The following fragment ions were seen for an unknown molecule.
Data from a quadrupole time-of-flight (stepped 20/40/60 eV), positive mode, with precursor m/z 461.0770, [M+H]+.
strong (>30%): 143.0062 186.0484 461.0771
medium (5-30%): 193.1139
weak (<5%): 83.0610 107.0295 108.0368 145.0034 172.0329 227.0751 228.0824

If [M+H]+ is correct, the neutral compound is 461.0770 - 1.0073 = 460.0697 Da.
Accurate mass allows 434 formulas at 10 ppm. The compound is C19H22ClFN2O4S2 (+0.8 ppm, 9 rings plus double bonds).
Top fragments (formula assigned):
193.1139 C11H14FN2+, loss of C8H9ClO4S2
186.0484 C9H10ClFN+, loss of C10H13NO4S2
143.0062 C7H5ClF+, loss of C12H18N2O4S2
Bond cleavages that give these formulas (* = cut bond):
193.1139 *c1cccc(F)c1CN1CCN(*)CC1
143.0062 *Cc1c(F)cccc1Cl
Our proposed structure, Cc1ccc(S(C)(=O)=O)cc1S(=O)(=O)N1CCN(Cc2c(F)cccc2Cl)CC1, matches the formula C19H22ClFN2O4S2.
